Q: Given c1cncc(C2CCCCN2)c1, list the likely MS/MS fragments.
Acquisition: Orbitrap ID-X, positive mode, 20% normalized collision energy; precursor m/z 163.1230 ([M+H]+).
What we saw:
> 30 %: 163.123
5–30 %: 146.097 / 94.065
≤ 5 %: 92.049 / 120.081 / 118.065 / 134.096
